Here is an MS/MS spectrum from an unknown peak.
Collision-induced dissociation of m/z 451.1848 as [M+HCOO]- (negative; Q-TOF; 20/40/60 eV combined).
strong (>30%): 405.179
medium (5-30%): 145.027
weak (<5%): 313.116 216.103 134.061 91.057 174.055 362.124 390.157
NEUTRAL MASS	406.1868
FORMULA	C22H25F3N2O2
RDBE	10
GROUPS	amide; benzene ring; trifluoromethyl
SMILES	Cc1ccccc1C(=O)NC(C(=O)NC(C)c1cccc(C(F)(F)F)c1)C(C)C
